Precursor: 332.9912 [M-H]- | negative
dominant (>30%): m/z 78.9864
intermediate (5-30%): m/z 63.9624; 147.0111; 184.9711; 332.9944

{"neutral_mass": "333.9987", "formula": "C11H15BrN2O3S", "precursor_ion": "C11H14BrN2O3S-", "fragments": "147.0111 C5H7O3S-; 78.9864 CH3O2S-; 63.9624 O2S-", "smiles": "Cc1nc(NC(=O)CCCS(C)(=O)=O)ccc1Br", "instrument": "Bruker timsTOF Pro 2", "collision_energy": "20 eV", "ccs": "166.1"}
